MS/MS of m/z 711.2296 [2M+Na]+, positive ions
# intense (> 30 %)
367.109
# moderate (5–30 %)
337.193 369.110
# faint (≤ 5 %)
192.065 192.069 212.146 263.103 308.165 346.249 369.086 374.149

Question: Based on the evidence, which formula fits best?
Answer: C18H20N2O3S
Question: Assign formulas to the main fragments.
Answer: 367.109 C18H20N2NaO3S+
Question: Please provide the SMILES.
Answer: Cc1csc(C2(NC(=O)Cc3ccc4c(c3)OCO4)CCCC2)n1
Question: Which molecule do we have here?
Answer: 2-(1,3-dioxaindan-5-yl)-N-[1-(4-methyl-1,3-thiazol-2-yl)cyclopentyl]acetamide
Question: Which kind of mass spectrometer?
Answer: Bruker timsTOF Pro 2
Question: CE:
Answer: 20/40/60 eV combined
Question: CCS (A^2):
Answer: 262.1
